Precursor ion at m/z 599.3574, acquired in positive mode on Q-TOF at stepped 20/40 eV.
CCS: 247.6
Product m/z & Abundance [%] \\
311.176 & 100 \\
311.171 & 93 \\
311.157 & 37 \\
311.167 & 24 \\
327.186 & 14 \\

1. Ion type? [2M+Na]+
2. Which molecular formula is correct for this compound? C17H24N2O2
3. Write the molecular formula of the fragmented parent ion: C34H48N4NaO4+
